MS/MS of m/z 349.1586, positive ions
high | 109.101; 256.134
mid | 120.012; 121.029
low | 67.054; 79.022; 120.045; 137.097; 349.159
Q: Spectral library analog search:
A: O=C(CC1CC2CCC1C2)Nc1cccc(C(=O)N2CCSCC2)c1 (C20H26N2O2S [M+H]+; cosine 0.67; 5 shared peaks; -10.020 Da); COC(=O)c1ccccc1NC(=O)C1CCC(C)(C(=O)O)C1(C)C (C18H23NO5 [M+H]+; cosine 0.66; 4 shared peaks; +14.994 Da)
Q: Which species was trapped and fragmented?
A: [M+H]+
Q: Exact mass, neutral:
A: 348.1508
Q: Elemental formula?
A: C18H24N2O3S
Q: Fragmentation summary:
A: 256.134 C16H18NO2+, 120.045 C7H6NO+, 120.012 C3H6NO2S+, 109.101 C8H13+
Q: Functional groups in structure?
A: amide, benzene ring
Q: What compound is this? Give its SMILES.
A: CC1(C(=O)Nc2ccc(C(=O)N=S(C)(C)=O)cc2)CC2CCC1C2
Q: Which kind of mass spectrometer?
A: Bruker timsTOF Pro 2
Q: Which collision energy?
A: 40 eV
Q: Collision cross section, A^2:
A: 194.6
